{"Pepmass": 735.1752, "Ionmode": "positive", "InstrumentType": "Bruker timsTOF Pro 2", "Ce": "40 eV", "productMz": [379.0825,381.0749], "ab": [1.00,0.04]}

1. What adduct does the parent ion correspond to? [2M+Na]+
2. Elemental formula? C19H17ClN2O3
3. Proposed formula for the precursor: C38H34Cl2N4NaO6+
